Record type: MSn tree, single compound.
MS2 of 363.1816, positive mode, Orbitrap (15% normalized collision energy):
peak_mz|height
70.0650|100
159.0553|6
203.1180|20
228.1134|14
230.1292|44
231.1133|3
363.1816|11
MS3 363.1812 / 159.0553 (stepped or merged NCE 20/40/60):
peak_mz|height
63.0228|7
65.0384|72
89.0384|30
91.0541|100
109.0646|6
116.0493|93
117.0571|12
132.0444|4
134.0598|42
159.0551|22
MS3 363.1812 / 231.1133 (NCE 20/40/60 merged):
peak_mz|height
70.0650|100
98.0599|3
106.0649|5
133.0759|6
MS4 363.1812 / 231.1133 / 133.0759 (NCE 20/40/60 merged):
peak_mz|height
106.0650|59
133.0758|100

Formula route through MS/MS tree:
C21H23N4O2+, minus C12H16N2O gives C9H7N2O+
How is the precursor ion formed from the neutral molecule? [M+H]+. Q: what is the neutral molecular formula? C21H22N4O2. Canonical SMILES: Cc1ccc(NC(=O)N2CCCC2c2nc(-c3ccccc3C)no2)cc1.
